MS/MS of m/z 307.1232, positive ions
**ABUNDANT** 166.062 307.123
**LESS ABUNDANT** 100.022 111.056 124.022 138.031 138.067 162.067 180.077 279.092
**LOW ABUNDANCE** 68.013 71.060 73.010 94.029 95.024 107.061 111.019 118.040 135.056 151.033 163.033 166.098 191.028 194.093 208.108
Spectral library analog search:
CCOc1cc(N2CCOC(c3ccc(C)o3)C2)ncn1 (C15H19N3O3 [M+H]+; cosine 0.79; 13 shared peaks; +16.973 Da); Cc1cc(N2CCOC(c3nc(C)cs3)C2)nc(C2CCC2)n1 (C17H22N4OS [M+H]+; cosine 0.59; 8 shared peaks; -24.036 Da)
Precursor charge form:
[M+H]+
Formula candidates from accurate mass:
C14H15F5N2 (+1.3 ppm), C14H18N4O2S (+2.9 ppm), C19H15FN2O (-3.0 ppm), C9H19ClN8S (+5.7 ppm), C18H20ClFO (-9.0 ppm); 43 CHNOPSFCl formulas within 10 ppm
Molecular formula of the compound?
C14H18N4O2S
Main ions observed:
279.092 C12H15N4O2S+; 180.077 C8H10N3O2+; 166.062 C7H8N3O2+; 162.067 C8H8N3O+; 138.067 C6H8N3O+
Q: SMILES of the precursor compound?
CCOc1cc(N2CCOC(c3nc(C)cs3)C2)ncn1
Which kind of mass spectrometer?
Bruker timsTOF Pro 2
Collision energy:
stepped 20/40/60 eV
CCS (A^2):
166.7
